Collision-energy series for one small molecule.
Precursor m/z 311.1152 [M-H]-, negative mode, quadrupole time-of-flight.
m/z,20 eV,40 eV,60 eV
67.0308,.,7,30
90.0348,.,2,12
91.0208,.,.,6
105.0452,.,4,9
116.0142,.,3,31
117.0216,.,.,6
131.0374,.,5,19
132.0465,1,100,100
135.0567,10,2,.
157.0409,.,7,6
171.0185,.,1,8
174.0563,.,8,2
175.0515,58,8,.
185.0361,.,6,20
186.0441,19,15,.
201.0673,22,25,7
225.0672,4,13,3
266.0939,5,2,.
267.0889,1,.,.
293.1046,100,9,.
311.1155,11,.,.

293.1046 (C16H13N4O2-) rules the low-energy spectrum, and 132.0465 (C8H6NO-) rules the high-energy one.
{"formula": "C16H16N4O3", "smiles": "n1c(C)oc2cc(C(=O)NC3CC(O)C3n3cccn3)ccc12"}
